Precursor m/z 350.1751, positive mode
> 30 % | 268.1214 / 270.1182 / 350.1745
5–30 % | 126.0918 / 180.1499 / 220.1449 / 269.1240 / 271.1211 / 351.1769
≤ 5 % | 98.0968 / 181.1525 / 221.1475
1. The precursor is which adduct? [M+H]+
2. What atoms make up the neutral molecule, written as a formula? C17H24ClN5O
3. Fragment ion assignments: 268.1214 C13H19ClN3O+, 220.1449 C12H18N3O+, 180.1499 C10H18N3+, 126.0918 C7H12NO+
4. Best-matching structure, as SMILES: Cc1cnn(CC2CCCCN2C(=O)Cn2nc(C)c(Cl)c2C)c1
5. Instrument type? Bruker timsTOF Pro 2
6. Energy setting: 20 eV
7. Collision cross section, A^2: 180.0
